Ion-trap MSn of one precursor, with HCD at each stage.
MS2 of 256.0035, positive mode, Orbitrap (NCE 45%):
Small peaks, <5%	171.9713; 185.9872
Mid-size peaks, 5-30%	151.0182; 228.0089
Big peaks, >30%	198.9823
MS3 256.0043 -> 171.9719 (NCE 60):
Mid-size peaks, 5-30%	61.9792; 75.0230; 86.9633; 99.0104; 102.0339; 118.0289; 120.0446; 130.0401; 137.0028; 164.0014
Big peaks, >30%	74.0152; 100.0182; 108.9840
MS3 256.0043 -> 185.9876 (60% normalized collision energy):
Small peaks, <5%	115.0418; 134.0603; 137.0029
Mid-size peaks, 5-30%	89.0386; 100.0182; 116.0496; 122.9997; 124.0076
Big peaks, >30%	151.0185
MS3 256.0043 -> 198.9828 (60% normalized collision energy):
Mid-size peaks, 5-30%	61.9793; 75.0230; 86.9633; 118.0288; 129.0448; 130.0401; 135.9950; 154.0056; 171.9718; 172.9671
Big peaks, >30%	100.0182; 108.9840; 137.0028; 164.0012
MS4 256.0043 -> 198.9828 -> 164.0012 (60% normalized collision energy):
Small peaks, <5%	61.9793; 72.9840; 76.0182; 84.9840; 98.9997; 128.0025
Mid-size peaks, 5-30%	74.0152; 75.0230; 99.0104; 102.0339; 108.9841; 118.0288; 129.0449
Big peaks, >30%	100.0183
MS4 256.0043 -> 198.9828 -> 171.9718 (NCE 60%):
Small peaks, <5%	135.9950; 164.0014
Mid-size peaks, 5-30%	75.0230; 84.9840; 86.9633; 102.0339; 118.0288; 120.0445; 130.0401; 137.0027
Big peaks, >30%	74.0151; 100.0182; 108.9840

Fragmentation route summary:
C10H8Cl2N3O+ -(C3H4N2O)-> C7H4Cl2N+
C10H8Cl2N3O+ -(C2H2N2O)-> C8H6Cl2N+
C10H8Cl2N3O+ -(C2H3NO)-> C8H5Cl2N2+ -(CHN)-> C7H4Cl2N+
ADDUCT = [M+H]+
FORMULA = C10H7Cl2N3O
NAME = anagrelide
SMILES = N12CC(=O)N=C1Nc1ccc(Cl)c(Cl)c1C2
